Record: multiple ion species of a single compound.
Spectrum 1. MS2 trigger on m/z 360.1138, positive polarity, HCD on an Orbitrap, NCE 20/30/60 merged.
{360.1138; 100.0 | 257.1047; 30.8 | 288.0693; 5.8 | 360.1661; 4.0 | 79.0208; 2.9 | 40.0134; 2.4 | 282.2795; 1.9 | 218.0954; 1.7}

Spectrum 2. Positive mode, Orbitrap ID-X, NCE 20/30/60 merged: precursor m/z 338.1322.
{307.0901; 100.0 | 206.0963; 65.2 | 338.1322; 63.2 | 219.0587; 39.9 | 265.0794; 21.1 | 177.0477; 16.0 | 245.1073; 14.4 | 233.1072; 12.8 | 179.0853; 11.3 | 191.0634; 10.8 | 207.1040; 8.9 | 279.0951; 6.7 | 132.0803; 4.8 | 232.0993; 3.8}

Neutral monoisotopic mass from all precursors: 337.1246 from 360.1138 as [M+Na]+, 337.1249 from 338.1322 as [M+H]+.
formula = C19H19N3OS
fragments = from the [M+H]+ precursor, 307.0901 C18H15N2OS+; 265.0794 C16H13N2S+; 233.1072 C16H13N2+; 219.0587 C11H11N2OS+; 177.0477 C9H9N2S+
smiles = c1cccc(-c2cnc(SCC(=O)NC)n2-c2ccccc2C)c1
